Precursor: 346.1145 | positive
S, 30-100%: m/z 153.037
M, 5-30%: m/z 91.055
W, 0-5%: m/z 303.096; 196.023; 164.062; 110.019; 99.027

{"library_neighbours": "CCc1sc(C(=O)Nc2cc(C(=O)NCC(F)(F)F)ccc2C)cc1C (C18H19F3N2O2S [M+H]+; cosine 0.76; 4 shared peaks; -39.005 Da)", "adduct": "[M+H]+", "neutral_mass": "345.1060", "formula": "C16H16FN5OS", "fragments": "153.037 C8H9OS+", "groups": "amide, benzene ring, thiophene, aryl fluoride", "name": "4-ethyl-N-[2-fluoro-5-(5-methyl-1H-1,2,3,4-tetrazol-1-yl)phenyl]-5-methylthiophene-2-carboxamide", "smiles": "CCc1cc(C(=O)Nc2cc(-n3nnnc3C)ccc2F)sc1C", "instrument": "Bruker timsTOF Pro 2", "collision_energy": "40 eV"}
